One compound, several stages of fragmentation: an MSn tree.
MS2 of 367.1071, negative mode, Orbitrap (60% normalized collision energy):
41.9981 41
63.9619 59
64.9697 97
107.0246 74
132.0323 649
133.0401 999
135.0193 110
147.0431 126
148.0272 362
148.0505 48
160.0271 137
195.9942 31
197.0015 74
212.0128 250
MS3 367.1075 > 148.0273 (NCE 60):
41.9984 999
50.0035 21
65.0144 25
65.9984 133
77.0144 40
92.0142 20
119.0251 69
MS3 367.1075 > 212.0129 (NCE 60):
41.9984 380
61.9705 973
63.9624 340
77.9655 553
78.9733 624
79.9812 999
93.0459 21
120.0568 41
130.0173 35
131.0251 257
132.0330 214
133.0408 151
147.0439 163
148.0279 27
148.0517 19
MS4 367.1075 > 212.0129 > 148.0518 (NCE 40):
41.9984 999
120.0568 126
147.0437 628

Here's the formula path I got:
C15H19N4O5S- -(C8H13NO2)-> C7H6N3O3S-
How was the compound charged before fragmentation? [M-H]-. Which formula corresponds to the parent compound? C15H20N4O5S. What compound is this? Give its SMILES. O=S(=O)(NC(C)C(=O)NC(C)(C)C)c1ccc2[nH]c(=O)c(=O)[nH]c2c1.
